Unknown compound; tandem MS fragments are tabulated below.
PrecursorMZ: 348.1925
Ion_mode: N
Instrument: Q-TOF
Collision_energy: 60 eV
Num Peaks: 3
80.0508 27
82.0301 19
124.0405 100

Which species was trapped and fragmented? [M-H]-
Empirical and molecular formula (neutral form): C18H27N3O4
Substructures: amide; alcohol; tertiary amine; pyridine; pyrrolidine
Predicted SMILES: Cc1cc(O)cc(=O)n1CCC(=O)NC1CCCC1N1CCC(O)C1
